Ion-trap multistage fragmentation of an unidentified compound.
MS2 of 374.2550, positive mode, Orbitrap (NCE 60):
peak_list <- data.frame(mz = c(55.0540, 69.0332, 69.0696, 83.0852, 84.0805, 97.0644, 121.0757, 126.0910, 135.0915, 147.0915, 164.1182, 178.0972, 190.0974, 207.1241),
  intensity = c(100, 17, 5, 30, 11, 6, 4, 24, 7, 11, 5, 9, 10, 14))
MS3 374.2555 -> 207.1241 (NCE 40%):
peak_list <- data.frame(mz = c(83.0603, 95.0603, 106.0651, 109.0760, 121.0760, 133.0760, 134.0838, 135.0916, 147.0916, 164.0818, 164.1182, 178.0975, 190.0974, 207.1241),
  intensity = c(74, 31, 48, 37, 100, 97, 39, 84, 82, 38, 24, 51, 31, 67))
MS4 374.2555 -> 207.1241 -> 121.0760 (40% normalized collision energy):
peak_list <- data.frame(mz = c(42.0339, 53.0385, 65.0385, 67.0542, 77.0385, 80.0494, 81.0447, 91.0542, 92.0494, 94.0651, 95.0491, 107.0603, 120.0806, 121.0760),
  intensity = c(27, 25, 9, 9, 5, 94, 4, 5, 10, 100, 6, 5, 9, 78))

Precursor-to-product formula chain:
C20H32N5O2+ -(C10H17NO)-> C10H15N4O+ -(C3H6N2O)-> C7H9N2+
Ion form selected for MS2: [M+H]+. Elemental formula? C20H31N5O2. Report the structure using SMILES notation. CC1CCN(C(=O)N2CC(CNC(=O)C3CC3)C(c3cncn3C)C2)CC1.
